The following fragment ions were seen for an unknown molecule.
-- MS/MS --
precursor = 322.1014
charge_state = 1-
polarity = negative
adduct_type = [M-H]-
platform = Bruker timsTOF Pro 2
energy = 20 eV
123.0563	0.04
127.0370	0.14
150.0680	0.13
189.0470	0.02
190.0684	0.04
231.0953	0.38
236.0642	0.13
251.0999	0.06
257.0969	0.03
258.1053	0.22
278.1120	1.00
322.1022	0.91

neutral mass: 323.1081
precursor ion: C15H14F2N3O3-
fragments: 278.1120 C14H14F2N3O-, 258.1053 C14H13FN3O-, 236.0642 C11H8F2N3O-, 127.0370 C7H5F2-, 123.0563 C6H7N2O-
neutral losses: CO2 (carbon dioxide) to 278.1120
formula: C15H15F2N3O3
rdbe: 9
smiles: Cc1cc(F)c(C(=O)Nc2cnn(C(C)(C)C(=O)O)c2)cc1F
